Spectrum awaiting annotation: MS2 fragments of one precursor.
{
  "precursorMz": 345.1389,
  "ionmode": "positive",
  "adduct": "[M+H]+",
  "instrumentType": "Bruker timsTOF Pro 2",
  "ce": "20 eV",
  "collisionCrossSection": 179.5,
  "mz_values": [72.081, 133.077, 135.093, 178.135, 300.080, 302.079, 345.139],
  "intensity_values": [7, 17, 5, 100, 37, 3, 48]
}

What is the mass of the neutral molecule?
344.1307
Precursor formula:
C17H21N4O2S+
Major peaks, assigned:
300.080 C15H14N3O2S+; 178.135 C10H16N3+; 135.093 C8H11N2+; 133.077 C8H9N2+; 72.081 C4H10N+
Assign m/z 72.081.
C4H10N+
Parent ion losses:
C2H7N (dimethylamine or ethylamine) to 300.080
Molecular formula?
C17H20N4O2S
Ring/double-bond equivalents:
10
Groups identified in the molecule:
tertiary amine, nitrile, sulfonamide, benzene ring, pyridine
Structure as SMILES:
CN(C)CCN(Cc1ccccn1)S(=O)(=O)c1cccc(C#N)c1
Common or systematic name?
3-cyano-N-[2-(dimethylamino)ethyl]-N-[(pyridin-2-yl)methyl]benzene-1-sulfonamide
